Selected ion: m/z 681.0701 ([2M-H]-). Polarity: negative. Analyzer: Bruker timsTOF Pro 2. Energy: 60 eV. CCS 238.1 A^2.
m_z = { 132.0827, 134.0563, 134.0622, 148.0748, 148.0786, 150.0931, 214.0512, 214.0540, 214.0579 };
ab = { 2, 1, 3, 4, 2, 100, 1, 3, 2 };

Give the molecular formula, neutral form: C14H15NO5S2. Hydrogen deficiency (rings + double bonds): 8. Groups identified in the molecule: carboxylic acid; alcohol; aniline nitrogen; sulfonamide; benzene ring; thiophene. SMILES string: CC(O)CN(c1ccccc1)S(=O)(=O)c1cc(C(=O)O)cs1. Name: 5-[(2-hydroxypropyl)(phenyl)sulfamoyl]thiophene-3-carboxylic acid.
